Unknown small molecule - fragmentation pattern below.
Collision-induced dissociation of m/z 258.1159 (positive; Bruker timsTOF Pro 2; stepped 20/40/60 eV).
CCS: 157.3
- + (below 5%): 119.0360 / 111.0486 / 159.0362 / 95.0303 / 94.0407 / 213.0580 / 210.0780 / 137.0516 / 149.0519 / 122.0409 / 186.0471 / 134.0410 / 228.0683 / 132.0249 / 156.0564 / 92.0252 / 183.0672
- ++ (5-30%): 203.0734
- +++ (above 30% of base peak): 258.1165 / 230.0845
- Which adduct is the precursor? [M+H]+
- Formula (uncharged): C13H12FN5
- Groups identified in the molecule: aniline nitrogen, benzene ring, imidazole, pyrimidine, aryl fluoride
- SMILES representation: CCn1cnc2c(Nc3ccc(F)cc3)ncnc21
